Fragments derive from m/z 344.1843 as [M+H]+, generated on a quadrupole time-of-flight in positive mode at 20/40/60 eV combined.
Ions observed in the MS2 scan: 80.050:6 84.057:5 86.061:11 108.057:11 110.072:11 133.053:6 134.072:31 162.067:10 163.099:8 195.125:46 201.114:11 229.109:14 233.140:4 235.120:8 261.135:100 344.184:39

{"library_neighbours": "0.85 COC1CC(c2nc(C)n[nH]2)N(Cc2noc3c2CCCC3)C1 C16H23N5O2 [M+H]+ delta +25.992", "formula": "C16H21N7O2", "fragments": "261.135 C13H17N4O2+; 229.109 C12H13N4O+; 201.114 C11H13N4+; 195.125 C9H15N4O+; 134.072 C7H8N3+", "rdbe": "10", "smiles": "COC1CC(c2nc(C)n[nH]2)N(Cc2cc(-c3cnn(C)c3)no2)C1"}
